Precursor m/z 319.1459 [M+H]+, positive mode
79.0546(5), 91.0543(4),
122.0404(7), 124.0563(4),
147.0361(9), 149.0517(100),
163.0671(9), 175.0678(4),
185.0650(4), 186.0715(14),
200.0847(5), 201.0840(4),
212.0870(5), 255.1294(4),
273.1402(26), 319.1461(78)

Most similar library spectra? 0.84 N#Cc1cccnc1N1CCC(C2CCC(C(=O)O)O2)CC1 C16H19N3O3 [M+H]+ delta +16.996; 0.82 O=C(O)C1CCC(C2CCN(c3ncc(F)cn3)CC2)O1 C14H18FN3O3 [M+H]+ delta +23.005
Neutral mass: 318.1380
Assigned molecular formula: C17H19FN2O3
Elucidated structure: C1CN(c2cccc(F)c2C#N)CCC1C1CCC(C(=O)O)O1
Which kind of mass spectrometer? Bruker timsTOF Pro 2
Collision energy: 20/40/60 eV combined
Collision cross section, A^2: 163.6
